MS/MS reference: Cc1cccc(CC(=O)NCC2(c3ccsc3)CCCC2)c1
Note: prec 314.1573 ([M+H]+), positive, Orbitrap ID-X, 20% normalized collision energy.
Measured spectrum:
strong (>30%): 150.091 165.073 182.100 314.158
medium (5-30%): 97.011 98.096 105.070 134.096
weak (<5%): 81.070 138.091 162.091 230.154
